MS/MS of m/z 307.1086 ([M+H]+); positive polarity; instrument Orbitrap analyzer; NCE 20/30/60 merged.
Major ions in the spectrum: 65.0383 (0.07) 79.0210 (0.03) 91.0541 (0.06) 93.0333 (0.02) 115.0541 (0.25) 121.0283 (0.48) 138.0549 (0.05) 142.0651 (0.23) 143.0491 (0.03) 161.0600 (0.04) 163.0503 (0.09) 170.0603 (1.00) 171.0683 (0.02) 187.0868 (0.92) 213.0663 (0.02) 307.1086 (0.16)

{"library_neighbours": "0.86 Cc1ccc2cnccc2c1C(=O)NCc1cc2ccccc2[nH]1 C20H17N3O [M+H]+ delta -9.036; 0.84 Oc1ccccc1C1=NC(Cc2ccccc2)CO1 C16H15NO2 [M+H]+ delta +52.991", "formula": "C18H14N2O3", "fragments": "187.0868 C11H11N2O+, 170.0603 C11H8NO+, 163.0503 C8H7N2O2+, 142.0651 C10H8N+, 121.0283 C7H5O2+, 115.0541 C9H7+, 91.0541 C7H7+, 65.0383 C5H5+", "class": "Naphthalenes / Naphthols and derivatives", "smiles": "O=C(NN=Cc1c(O)ccc2ccccc12)c1ccccc1O", "name": "HNASH"}
